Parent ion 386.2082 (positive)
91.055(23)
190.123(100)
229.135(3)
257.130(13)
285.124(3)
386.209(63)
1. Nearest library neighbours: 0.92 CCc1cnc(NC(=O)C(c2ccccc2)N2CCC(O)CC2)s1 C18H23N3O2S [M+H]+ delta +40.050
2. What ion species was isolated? [M+H]+
3. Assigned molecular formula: C21H27N3O4
4. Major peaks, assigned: 285.124 C16H17N2O3+, 257.130 C15H17N2O2+, 229.135 C14H17N2O+, 190.123 C12H16NO+, 91.055 C7H7+
5. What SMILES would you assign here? O=C(C(c1ccccc1)N1CCC(O)CC1)N1CCC(c2cc(O)no2)CC1
6. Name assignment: 1-[4-(3-hydroxy-1,2-oxazol-5-yl)piperidin-1-yl]-2-(4-hydroxypiperidin-1-yl)-2-phenylethan-1-one
7. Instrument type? Bruker timsTOF Pro 2
8. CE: 20/40/60 eV combined
9. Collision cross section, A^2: 195.4
